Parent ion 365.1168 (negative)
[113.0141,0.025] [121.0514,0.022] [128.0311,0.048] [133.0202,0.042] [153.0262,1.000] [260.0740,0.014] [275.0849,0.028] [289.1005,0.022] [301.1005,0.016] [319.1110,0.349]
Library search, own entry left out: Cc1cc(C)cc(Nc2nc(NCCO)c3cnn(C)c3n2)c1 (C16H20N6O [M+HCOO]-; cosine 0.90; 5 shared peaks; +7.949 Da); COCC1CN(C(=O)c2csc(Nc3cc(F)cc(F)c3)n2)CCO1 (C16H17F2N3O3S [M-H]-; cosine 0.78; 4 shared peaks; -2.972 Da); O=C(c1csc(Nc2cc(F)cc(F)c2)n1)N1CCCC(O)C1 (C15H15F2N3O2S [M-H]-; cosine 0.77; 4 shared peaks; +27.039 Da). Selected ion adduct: [M+HCOO]-. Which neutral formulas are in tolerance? C11H21ClN6OS (0.0 ppm), C19H16F4 (-0.7 ppm), C9H17FN8O2S (+2.1 ppm), C14H14F2N6O (-3.5 ppm); 30 CHNOPSFCl formulas within 5 ppm. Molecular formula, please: C14H14F2N6O. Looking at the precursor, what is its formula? C15H15F2N6O3-. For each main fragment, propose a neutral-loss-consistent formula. 319.1110 C14H13F2N6O-; 128.0311 C6H4F2N-. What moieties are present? alcohol, aniline nitrogen, benzene ring, pyrazole, pyrimidine, aryl fluoride. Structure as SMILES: c12nc(Nc3ccc(F)c(F)c3)nc(NCCO)c1cnn2C. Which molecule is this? 2-((6-((3,4-difluorophenyl)amino)-1-methyl-1H-pyrazolo[3,4-d]pyrimidin-4-yl)amino)ethanol. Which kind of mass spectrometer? Orbitrap ID-X, MSn scans merged into one pseudo-MS2. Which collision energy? stepped or merged NCE 15/20/40/60.
